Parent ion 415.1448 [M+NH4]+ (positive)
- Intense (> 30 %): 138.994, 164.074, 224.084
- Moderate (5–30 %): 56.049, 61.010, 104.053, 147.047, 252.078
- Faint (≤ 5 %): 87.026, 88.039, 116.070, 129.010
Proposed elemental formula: C20H19N3O4S. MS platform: Orbitrap ID-X. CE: merged NCE 15/20/60.
